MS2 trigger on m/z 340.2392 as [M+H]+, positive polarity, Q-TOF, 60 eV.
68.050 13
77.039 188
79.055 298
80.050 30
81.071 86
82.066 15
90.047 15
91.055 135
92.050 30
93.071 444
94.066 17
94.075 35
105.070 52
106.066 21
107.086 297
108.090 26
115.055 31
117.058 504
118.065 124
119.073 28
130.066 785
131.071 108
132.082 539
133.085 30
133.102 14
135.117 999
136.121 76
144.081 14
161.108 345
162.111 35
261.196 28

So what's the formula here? C21H29N3O
Structural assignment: C1(NC(=O)CN2CCCC2c2cccnc2)C2CC3CC(C2)CC1C3
